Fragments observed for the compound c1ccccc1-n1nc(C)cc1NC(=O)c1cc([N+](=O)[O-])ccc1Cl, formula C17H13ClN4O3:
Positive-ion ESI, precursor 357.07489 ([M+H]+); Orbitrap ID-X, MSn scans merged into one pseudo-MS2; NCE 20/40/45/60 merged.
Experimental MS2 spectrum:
74.01502:19[C6H2+] 75.02286:63[C6H3+] 109.99172:100[C6H3Cl+] 137.98663:84[C7H3ClO+] 174.10273:26[C10H12N3+] 175.08673:48 183.97962:81[C7H3ClNO3+] 357.07448:36[C17H14ClN4O3+]
